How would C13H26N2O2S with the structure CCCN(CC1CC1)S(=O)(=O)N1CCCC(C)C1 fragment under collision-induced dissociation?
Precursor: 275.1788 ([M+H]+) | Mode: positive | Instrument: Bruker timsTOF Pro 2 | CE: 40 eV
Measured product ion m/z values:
mass/charge: 68.049 69.070 70.065 72.082 81.070 83.085 84.081 96.081 98.097 100.111 112.112 113.107 134.027 162.058
RelativeIntensity: 4 16 41 2 3 3 58 3 100 11 20 2 23 15
